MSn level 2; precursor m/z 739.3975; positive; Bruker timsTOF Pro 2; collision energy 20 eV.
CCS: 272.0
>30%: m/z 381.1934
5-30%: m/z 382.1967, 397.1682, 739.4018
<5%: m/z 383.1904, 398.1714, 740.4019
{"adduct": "[2M+Na]+", "formula": "C16H30N4O3S"}
